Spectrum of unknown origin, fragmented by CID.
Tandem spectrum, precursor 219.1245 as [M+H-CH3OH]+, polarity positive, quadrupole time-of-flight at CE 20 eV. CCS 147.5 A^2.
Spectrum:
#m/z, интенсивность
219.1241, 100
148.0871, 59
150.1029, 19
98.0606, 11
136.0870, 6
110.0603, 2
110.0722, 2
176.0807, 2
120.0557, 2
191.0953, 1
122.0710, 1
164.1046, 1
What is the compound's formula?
C12H18N4O2
Write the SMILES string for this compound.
COCCN1CCN(c2nccc(C)n2)CC1=O
